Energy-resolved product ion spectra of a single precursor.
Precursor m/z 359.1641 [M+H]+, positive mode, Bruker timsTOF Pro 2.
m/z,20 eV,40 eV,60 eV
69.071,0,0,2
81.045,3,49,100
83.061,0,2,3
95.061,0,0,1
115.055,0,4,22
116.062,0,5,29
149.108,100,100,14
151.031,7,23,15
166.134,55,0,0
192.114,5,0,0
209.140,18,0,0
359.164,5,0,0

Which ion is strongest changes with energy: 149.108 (C9H13N2+) at the low end, 81.045 (C4H5N2+) at the high end.
Fragments: 209.140 C10H17N4O+, 166.134 C9H16N3+, 151.031 C9H8Cl+, 149.108 C9H13N2+, 116.062 C9H8+, 115.055 C9H7+, 81.045 C4H5N2+
Formula: C19H23ClN4O
Name: 3-(4-chloro-2,3-dihydro-1H-inden-1-yl)-1-[(1-cyclopentyl-1H-pyrazol-3-yl)methyl]urea
Smiles: O=C(NCc1ccn(C2CCCC2)n1)NC1CCc2c(Cl)cccc21
